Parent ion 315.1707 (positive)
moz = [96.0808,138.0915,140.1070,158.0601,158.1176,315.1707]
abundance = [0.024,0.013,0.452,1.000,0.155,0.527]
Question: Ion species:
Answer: [M+H]+
Question: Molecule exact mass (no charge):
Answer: 314.1630
Question: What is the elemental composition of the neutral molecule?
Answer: C18H22N2O3
Question: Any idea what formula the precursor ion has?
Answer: C18H23N2O3+
Question: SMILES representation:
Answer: C1C(CCC(=O)O)CCCN1C(=O)c1c(C)[nH]c2ccccc12
Question: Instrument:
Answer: Orbitrap ID-X
Question: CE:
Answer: NCE 20%
